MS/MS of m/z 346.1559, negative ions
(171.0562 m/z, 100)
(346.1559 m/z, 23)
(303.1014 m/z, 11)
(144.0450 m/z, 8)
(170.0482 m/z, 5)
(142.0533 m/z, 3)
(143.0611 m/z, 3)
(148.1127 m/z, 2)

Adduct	[M-H]-
Formula	C21H21N3O2
Groups	amide, benzene ring, pyridine
Smiles	CCCCc1ccc(NC(=O)c2ccc(-c3ccccn3)[nH]c2=O)cc1
Instrument	Bruker timsTOF Pro 2
Collision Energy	40 eV
Ccs	196.1
